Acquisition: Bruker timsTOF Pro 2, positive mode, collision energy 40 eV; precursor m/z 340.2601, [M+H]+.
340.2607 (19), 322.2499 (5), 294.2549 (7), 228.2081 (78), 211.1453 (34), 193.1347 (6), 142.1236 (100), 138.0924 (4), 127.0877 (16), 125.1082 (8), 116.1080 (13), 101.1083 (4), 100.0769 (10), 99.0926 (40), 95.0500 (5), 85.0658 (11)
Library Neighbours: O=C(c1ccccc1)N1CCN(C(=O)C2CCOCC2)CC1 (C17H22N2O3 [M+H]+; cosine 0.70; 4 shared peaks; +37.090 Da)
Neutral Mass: 339.2522
Formula: C18H33N3O3
Diagnostic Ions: 100.0769 = methylene-morpholinium
Smiles: CC(C)N1CCOC(CN2CCN(C(=O)C3(O)CCCC3)CC2)C1
Name: 1-(4-{[4-(propan-2-yl)morpholin-2-yl]methyl}piperazine-1-carbonyl)cyclopentan-1-ol
